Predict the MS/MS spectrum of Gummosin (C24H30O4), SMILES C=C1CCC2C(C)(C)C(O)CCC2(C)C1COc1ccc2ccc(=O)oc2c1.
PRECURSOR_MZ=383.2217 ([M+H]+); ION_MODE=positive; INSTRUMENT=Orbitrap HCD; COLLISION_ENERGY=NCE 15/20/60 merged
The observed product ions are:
mz:81.070 int:13
mz:91.054 int:21
mz:95.085 int:19
mz:105.070 int:22
mz:107.085 int:17
mz:109.101 int:24
mz:119.086 int:21
mz:133.101 int:14
mz:147.117 int:15
mz:163.039 int:79
mz:203.180 int:100
mz:365.211 int:37
